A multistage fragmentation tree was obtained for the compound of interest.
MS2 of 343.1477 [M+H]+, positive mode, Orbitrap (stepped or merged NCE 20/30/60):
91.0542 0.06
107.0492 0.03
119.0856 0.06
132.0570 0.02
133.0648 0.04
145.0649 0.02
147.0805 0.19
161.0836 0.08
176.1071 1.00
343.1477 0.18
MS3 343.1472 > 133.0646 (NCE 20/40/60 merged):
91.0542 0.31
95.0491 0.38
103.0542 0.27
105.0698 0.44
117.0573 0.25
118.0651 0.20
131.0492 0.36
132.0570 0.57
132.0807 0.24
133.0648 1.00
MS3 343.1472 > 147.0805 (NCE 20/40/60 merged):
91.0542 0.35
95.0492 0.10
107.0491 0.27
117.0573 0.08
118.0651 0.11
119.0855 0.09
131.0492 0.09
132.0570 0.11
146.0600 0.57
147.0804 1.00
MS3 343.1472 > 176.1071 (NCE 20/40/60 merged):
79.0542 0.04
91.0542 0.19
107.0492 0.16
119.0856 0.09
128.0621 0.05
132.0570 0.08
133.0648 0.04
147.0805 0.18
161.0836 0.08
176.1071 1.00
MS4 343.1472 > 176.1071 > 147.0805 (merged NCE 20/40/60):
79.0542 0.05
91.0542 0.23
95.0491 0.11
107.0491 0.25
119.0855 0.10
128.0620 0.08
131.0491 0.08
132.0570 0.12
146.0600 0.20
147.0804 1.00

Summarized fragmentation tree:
C19H23N2O2S+ -(C10H14N2OS)-> C9H9O+
C19H23N2O2S+ -(C9H12N2OS)-> C10H11O+
C19H23N2O2S+ -(C8H9NOS)-> C11H14NO+ -(CH3N)-> C10H11O+
Formula: C19H22N2O2S
Smiles: CSc1cccc(NC(=O)CN2CCc3ccc(O)cc3CC2)c1
